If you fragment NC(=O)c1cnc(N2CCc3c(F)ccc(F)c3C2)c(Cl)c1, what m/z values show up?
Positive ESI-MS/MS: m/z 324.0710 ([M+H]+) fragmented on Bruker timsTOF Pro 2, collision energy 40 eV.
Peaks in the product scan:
mz_array = { 184.028, 167.001, 153.051, 141.051, 133.045, 324.072, 155.001, 121.045, 304.066, 123.061, 127.036, 139.005, 101.039, 151.036 };
intensity_array = { 100, 11, 7, 7, 6, 6, 5, 4, 3, 3, 3, 2, 2, 2 };
ion = ["C7H7ClN3O+", "C7H4ClN2O+", "C9H7F2+", "C8H7F2+", "", "C15H13ClF2N3O+", "C6H4ClN2O+", "C8H6F+", "C15H12ClFN3O+", "", "C7H5F2+", "C6H4ClN2+", "", "C9H5F2+"]
CCS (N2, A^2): 171.0
